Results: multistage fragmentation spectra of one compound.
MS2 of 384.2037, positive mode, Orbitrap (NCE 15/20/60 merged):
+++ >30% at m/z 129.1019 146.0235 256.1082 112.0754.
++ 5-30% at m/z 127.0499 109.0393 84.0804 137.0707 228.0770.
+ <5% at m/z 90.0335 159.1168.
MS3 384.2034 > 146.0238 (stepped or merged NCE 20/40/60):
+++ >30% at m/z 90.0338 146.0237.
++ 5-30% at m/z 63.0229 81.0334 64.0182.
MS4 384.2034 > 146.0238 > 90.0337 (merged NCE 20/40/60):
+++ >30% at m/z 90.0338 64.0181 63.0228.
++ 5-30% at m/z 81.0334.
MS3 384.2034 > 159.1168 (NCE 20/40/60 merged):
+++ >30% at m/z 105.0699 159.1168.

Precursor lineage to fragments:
C20H26N5O3+ -(C12H22N4O)-> C8H4NO2+ -(C2O2)-> C6H4N+
adduct: [M+H]+
formula: C20H25N5O3
smiles: CCn1nc(C)cc1C(=O)Nc1ccccc1C(=O)N1CCC(C(N)=O)CC1
